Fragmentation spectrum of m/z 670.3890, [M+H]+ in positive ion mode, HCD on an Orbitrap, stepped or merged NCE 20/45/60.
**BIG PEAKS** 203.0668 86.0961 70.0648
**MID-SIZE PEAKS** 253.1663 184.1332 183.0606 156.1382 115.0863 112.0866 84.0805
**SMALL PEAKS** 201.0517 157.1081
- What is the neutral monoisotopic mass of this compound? 669.3814
- Annotated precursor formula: C35H50F2N7O4+
- Annotate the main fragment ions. 203.0668 C13H9F2+, 86.0961 C5H12N+, 70.0648 C4H8N+
- What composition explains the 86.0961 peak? C5H12N+
- Anyone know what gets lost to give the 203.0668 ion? C22H41N7O4
- Top-ranked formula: C35H49F2N7O4
- How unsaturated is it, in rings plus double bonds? 14
- Likely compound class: Amino acids, peptides, and analogues
- What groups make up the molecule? amide; guanidine; benzene ring; aryl fluoride
- Tentative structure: CCC(CC)(NC(=O)C(C)C)C(=O)NC(CCCN=C(N)N)C(=O)NC1(C(=O)NC(c2ccc(F)cc2)c2ccc(F)cc2)CCCC1
